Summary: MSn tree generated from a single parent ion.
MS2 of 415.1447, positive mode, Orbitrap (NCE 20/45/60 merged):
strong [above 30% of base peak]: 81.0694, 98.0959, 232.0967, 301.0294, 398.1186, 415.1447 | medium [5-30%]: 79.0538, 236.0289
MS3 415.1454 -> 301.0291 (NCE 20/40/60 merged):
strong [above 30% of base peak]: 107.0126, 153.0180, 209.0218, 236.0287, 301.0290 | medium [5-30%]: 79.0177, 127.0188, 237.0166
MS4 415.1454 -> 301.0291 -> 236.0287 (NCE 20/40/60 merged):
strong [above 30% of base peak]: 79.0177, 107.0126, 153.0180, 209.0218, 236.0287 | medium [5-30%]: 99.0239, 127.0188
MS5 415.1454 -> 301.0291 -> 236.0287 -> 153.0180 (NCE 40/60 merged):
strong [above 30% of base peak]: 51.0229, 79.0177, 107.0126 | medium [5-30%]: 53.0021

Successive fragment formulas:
C17H21F6N2O3+ -(C6H14N2)-> C11H7F6O3+
Q: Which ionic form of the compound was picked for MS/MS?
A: [M+H]+
Q: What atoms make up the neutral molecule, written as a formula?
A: C17H20F6N2O3
Q: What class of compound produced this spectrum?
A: Benzoic acids and derivatives
Q: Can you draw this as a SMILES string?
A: O=C(NCC1CCCCN1)c1cc(OCC(F)(F)F)ccc1OCC(F)(F)F
Q: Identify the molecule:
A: flecainide
